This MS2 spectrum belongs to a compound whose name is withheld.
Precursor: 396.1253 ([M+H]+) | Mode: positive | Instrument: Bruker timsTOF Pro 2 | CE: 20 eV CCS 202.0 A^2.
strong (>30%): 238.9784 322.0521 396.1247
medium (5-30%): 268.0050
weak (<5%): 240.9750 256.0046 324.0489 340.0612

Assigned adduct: [M+H]+. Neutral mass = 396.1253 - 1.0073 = 395.1180 Da.
Of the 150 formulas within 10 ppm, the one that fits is C19H23Cl2N3O2 (+3.3 ppm, RDBE 9).
Sub-formulas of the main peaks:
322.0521 C15H14Cl2N3O+, loss of C4H10O
268.0050 C11H8Cl2N3O+, loss of C8H16O
238.9784 C10H5Cl2N2O+, loss of C9H19NO
Substructures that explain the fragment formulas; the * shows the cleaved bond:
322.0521 *C1CCN(C(=O)c2ccn(-c3ccc(Cl)c(Cl)c3)n2)CC1
238.9784 *C(=O)c1ccn(-c2ccc(Cl)c(Cl)c2)n1
Solution: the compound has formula C19H23Cl2N3O2 and SMILES CC(C)COC1CCN(C(=O)c2ccn(-c3ccc(Cl)c(Cl)c3)n2)CC1.
